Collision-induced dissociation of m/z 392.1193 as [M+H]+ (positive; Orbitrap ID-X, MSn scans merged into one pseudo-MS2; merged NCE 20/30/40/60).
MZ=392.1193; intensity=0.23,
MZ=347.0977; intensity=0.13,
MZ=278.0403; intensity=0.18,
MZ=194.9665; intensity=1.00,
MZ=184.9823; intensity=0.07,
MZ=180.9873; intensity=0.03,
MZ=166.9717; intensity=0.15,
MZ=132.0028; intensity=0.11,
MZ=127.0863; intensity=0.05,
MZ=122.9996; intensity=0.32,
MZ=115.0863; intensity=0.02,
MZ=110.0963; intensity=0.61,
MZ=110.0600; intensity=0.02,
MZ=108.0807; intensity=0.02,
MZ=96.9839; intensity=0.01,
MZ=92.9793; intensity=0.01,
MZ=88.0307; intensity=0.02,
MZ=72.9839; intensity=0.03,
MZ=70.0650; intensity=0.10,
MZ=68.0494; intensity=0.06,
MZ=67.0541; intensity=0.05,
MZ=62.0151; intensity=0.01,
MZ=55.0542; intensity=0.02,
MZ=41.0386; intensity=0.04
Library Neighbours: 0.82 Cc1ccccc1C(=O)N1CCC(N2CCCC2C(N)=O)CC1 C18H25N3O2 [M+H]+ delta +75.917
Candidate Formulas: C19H22ClN3O2S (-0.3 ppm), C28H13N3 (+2.8 ppm), C14H17ClF3N7O (-3.8 ppm), C12H18F5N5O2S (+4.8 ppm), C9H23ClFN9OS2 (-4.9 ppm); 73 CHNOPSFCl formulas within 5 ppm
Formula: C19H22ClN3O2S
Diagnostic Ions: 70.0650 = pyrrolinium (proline/pyrrolidine immonium)
Smiles: NC(=O)C1CCCN1C1CCN(C(=O)c2cc3c(Cl)cccc3s2)CC1
